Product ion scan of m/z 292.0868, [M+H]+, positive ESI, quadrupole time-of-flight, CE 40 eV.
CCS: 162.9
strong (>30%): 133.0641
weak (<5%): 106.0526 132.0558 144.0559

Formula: C12H13N5O2S
Groups: aniline nitrogen, sulfonamide, benzene ring, imidazole
Name: N-(1H-1,3-benzodiazol-4-yl)-1-ethyl-1H-imidazole-4-sulfonamide
Smiles: CCn1cnc(S(=O)(=O)Nc2cccc3[nH]cnc23)c1
